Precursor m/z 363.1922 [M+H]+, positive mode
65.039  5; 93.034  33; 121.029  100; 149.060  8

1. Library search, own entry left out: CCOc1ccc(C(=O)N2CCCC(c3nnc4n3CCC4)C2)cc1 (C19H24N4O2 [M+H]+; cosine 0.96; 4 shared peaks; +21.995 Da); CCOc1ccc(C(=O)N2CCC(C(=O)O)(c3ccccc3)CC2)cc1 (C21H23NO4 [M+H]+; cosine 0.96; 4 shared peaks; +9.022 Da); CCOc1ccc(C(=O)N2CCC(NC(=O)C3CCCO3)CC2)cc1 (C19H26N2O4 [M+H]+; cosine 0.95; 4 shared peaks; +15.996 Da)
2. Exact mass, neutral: 362.1842
3. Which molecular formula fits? C19H26N2O5
4. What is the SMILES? CCOc1ccc(C(=O)N2CCC(NC(=O)C3COCCO3)CC2)cc1
5. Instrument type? Bruker timsTOF Pro 2
6. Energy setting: 60 eV
7. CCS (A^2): 195.5
